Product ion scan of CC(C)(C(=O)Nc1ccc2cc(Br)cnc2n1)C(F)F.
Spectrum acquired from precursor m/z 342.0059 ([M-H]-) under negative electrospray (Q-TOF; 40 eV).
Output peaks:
342.006  12 / 322.002  6
301.992  3 / 276.013  8
247.945  4 / 232.959  2
221.966  10 / 206.956  3
89.040  3 / 78.919  100
